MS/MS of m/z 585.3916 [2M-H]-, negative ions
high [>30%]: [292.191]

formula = C17H27NO3
instrument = Bruker timsTOF Pro 2
collision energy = 20 eV
ccs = 243.4
